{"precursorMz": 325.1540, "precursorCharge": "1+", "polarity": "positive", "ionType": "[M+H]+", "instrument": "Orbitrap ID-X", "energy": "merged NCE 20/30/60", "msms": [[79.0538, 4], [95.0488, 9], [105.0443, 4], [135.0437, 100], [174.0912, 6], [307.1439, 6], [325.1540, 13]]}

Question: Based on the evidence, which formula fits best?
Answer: C19H20N2O3
Question: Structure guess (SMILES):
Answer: COc1ccccc1C(=O)NC1CCN(c2ccc(C)cc2)C1=O
